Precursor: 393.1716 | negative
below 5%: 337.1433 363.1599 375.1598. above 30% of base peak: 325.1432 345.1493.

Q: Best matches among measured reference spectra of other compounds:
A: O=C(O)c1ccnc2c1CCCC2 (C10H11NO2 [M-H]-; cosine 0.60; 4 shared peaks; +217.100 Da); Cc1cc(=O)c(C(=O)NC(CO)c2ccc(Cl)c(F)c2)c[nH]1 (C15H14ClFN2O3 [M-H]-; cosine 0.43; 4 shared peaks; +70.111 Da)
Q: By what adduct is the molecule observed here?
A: [M-H]-
Q: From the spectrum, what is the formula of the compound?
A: C21H27FO6
Q: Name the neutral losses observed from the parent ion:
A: CH2O (formaldehyde) to 363.1599
Q: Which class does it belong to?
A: Hydroxysteroids
Q: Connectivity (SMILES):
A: CC12C=CC(=O)C=C1CCC1C3CC(O)C(O)(C(=O)CO)C3(C)CC(O)C12F
Q: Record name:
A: triamcinolone
Q: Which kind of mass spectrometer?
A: Orbitrap ID-X
Q: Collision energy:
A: NCE 20%
